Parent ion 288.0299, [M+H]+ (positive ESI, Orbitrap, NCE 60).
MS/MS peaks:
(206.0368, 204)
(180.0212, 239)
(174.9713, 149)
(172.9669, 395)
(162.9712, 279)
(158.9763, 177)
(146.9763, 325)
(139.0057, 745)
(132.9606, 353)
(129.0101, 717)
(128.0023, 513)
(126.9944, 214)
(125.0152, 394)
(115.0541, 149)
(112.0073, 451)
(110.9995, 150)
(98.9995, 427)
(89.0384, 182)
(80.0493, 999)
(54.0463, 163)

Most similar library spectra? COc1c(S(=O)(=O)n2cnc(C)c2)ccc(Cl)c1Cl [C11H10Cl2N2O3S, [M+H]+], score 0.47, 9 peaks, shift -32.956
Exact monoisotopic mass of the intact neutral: 287.0228
State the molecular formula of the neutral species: C11H11Cl2N3O2
Label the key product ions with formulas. 129.0101 C6H6ClO+; 112.0073 C6H5Cl+; 98.9995 C5H4Cl+
Are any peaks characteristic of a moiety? 125.0152 = chlorobenzyl
Best-matching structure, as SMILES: OCc1cn(CCOc2c(Cl)cccc2Cl)nn1
